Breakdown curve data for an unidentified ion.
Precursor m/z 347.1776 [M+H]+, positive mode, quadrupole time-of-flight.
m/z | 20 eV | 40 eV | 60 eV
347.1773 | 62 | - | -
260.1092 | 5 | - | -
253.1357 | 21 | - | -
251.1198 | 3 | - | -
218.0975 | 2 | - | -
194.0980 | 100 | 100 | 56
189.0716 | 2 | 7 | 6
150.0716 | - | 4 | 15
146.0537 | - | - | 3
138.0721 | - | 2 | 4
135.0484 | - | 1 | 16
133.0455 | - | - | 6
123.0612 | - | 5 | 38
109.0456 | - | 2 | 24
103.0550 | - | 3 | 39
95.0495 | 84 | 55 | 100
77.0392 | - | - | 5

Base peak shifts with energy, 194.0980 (C11H13FNO+) first, then 95.0495 (C6H7O+) at the top of the ramp.
- Fragment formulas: 253.1357 C13H18FN2O2+, 194.0980 C11H13FNO+, 150.0716 C9H9FN+, 135.0484 C8H6FN+, 109.0456 C7H6F+, 95.0495 C6H7O+
- Give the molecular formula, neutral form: C19H23FN2O3
- Give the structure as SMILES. O=C(C(c1cccc(F)c1)N1CCOCC1)N(C)Cc1ccc(C)o1
